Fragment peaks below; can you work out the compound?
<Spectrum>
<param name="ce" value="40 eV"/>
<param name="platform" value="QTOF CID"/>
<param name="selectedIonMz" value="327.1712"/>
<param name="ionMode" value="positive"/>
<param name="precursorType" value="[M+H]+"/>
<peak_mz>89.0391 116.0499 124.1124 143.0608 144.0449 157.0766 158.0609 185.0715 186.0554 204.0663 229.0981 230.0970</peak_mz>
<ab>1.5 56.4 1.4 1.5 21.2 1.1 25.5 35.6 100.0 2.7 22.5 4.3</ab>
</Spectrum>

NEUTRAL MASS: 326.1630
PRECURSOR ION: C19H23N2O3+
FRAGMENTS: 186.0554 C11H8NO2+, 185.0715 C11H9N2O+, 116.0499 C8H6N+
FORMULA: C19H22N2O3
RDBE: 10
GROUPS: amide, benzene ring, morpholine
SMILES: Cc1oc(-c2ccccc2)nc1C(=O)N1CCOC2CCCCC21
